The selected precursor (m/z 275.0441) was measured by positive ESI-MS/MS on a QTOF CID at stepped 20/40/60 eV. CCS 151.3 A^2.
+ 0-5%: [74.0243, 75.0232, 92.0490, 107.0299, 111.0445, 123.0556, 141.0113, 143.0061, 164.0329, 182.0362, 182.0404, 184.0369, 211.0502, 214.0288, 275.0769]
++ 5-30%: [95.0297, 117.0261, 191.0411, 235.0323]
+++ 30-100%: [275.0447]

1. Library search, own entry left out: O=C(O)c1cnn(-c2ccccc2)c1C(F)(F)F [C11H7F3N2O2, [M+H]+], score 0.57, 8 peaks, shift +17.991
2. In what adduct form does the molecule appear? [M+H]+
3. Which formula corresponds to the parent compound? C11H6F4N2O2
4. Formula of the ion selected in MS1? C11H7F4N2O2+
5. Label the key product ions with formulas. 235.0323 C11H5F2N2O2+; 191.0411 C10H5F2N2+; 117.0261 C4H3F2N2+; 95.0297 C6H4F+; 75.0232 C6H3+
6. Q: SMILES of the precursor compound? c1(C(=O)O)cnn(-c2cccc(F)c2)c1C(F)(F)F
7. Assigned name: 1-(3-fluorophenyl)-5-(trifluoromethyl)-1H-pyrazole-4-carboxylic acid
